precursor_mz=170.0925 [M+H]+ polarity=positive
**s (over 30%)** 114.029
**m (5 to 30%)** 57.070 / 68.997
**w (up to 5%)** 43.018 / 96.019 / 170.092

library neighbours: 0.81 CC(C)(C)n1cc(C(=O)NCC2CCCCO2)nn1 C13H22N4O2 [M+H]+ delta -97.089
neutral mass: 169.0851
candidate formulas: C7H11N3O2 (+0.6 ppm)
formula: C7H11N3O2
fragments: 114.029 C3H4N3O2+; 57.070 C4H9+
neutral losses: C4H8 (butene) to 114.029
diagnostic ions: 57.070 = butyl cation
rdbe: 4
smiles: CC(C)(C)n1cc(C(=O)O)nn1
instrument: Orbitrap ID-X
collision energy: NCE 15
